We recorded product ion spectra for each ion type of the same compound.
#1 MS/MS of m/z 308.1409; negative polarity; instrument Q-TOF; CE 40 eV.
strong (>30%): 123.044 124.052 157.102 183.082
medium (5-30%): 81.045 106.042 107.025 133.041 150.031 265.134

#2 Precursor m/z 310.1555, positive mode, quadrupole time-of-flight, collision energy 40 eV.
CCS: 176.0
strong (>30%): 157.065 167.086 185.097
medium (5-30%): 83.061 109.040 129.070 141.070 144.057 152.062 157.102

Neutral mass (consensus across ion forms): 309.1482 from 308.1409 as [M-H]-, 309.1482 from 310.1555 as [M+H]+
Based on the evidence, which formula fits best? C18H19N3O2. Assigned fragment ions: from the [M-H]- precursor, 183.082 C13H11O-, 157.102 C12H13-, 124.052 C5H6N3O-, 107.025 C5H3N2O-, 81.045 C4H5N2-. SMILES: NC(=O)c1cc(NC(=O)C2CC23CCCc2ccccc23)c[nH]1.
